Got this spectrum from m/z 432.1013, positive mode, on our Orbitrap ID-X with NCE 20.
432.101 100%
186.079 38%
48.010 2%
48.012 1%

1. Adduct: [M+H]+
2. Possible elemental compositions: C17H16F3N3O7 (0.0 ppm), C23H17N3O4S (+0.1 ppm), C21H11F2N7O2 (-0.5 ppm), C18H18ClN7O2S (+2.1 ppm), C14H25NO10S2 (+4.7 ppm); 128 CHNOPSFCl formulas within 5 ppm
3. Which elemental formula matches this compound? C23H17N3O4S
4. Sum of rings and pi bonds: 17
5. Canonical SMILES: c1cc(Oc2ccc(NS(=O)(=O)c3ccc4c5c(cccc35)C(=O)N4C)cc2)ccn1
